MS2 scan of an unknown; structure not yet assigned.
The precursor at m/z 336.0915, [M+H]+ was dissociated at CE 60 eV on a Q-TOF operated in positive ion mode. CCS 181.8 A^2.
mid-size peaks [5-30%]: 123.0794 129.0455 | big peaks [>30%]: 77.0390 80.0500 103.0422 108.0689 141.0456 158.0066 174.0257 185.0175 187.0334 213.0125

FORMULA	C17H13N5OS
SMILES	Cc1cc(Cn2cnc3c(-c4ccccc4)nsc3c2=O)ncn1
